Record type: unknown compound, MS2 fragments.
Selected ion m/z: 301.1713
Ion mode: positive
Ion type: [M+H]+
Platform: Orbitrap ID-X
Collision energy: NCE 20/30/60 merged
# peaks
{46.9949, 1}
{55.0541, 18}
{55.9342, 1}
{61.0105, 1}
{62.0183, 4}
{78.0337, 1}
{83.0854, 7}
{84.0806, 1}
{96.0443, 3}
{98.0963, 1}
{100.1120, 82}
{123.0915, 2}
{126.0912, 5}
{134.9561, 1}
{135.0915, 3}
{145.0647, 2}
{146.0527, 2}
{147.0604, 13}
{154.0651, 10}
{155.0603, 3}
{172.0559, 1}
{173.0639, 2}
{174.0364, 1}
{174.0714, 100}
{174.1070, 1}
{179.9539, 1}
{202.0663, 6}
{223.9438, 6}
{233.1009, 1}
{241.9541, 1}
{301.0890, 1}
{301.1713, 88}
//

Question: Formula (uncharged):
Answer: C18H21FN2O
Question: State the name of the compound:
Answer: 2-[1-(4-FLUOROPHENYL)-1H-PYRROL-2-YL]-1-(3-METHYLPIPERIDIN-1-YL)ETHAN-1-ONE
Question: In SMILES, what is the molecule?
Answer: CC1CCCN(C(=O)Cc2cccn2-c2ccc(F)cc2)C1
